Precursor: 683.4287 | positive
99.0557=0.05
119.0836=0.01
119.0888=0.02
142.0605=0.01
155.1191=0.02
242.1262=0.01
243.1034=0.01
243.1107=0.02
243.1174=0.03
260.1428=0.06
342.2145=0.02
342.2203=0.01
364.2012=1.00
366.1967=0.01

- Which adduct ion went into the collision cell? [2M+H]+
- Anyone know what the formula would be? C20H27N3O2
- Fragment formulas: 99.0557 C4H7N2O+
- Structural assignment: Cc1ccccc1C(C)Cc1nc(CC(=O)NC2CCCCC2)no1
- Instrument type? Bruker timsTOF Pro 2
- Which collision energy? 60 eV
- CCS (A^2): 261.1
